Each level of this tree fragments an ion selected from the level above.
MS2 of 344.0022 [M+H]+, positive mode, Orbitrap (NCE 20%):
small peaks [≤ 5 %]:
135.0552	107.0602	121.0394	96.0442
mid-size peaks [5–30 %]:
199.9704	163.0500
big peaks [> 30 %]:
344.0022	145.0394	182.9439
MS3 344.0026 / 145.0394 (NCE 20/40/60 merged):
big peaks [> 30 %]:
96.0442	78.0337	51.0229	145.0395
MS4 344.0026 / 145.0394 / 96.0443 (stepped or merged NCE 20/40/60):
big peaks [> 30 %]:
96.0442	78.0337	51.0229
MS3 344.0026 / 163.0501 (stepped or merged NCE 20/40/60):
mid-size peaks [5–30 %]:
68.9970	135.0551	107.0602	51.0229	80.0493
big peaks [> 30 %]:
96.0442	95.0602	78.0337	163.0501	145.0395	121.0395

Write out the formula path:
C15H11BrN3O2+, minus C7H6BrNO gives C8H5N2O+
{"formula": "C15H10BrN3O2", "smiles": "O=C(Nc1cc(-c2ccccn2)no1)c1ccccc1Br", "name": "2-BROMO-N-[3-(PYRIDIN-2-YL)-1,2-OXAZOL-5-YL]BENZAMIDE"}
